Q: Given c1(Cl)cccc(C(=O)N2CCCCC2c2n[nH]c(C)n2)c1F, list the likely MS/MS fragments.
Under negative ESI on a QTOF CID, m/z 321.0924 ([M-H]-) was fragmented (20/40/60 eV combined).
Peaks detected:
# Strong, 30-100%
191.094 [C9H11N4O-],301.086 [C15H14ClN4O-]
# Medium, 5-30%
121.064,128.991 [C6H3ClF-],148.088 [C8H10N3-],321.093 [C15H15ClFN4O-]
# Weak, 0-5%
265.110 [C15H13N4O-]
CCS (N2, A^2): 186.6
